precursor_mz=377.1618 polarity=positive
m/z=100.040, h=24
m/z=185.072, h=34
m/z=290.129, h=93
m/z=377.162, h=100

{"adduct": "[M+H]+", "neutral_mass": "376.1535", "candidate_formulas": "C21H20N4O3 (+2.6 ppm), C18H22ClFN6 (-8.8 ppm), C15H24F4O6 (+9.6 ppm); 102 CHNOPSFCl formulas within 10 ppm", "formula": "C21H20N4O3", "fragments": "290.129 C18H16N3O+, 185.072 C11H9N2O+, 100.040 C4H6NO2+", "groups": "amide, carbamate, benzene ring", "smiles": "Cc1nc2ccc(C(=O)Nc3ccc(CN4CCOC4=O)cc3)cc2nc1C", "instrument": "Bruker timsTOF Pro 2", "collision_energy": "20 eV", "ccs": "185.5"}
